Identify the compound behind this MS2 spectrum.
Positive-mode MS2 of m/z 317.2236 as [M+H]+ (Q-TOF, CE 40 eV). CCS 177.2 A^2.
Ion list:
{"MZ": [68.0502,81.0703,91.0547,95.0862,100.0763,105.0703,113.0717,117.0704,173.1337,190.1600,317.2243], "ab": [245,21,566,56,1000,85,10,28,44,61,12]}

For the [M+H]+ case the neutral comes to 317.2236 - 1.0073 = 316.2163 Da.
Mass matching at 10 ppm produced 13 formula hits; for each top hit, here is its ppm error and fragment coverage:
C16H29FN2O3 +0.3 ppm, 63%
C19H28N2O2 +3.9 ppm, 100%
C16H32N2O2S -6.7 ppm, 63%
C12H25FN8O +8.8 ppm, 99%
Equal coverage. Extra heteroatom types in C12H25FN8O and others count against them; C19H28N2O2 stands (+3.9 ppm, RDBE 7).
Candidate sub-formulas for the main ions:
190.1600 C13H20N+, loss of C6H9NO2
173.1337 C13H17+, loss of C6H12N2O2
105.0703 C8H9+, loss of C11H20N2O2
100.0763 C5H10NO+, loss of C14H19NO
95.0862 C7H11+, loss of C12H18N2O2
91.0547 C7H7+, loss of C12H22N2O2; benzyl/tropylium
68.0502 C4H6N+, loss of C15H23NO2
Give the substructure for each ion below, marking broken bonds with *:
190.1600 *NCC1(Cc2ccccc2)CCCC1
173.1337 *CC1(Cc2ccccc2)CCCC1
100.0763 *C1CC(OC)CN1
95.0862 *CC1(C*)CCCC1
Everything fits COC1CNC(C(=O)NCC2(Cc3ccccc3)CCCC2)C1, a C19H28N2O2 molecule.
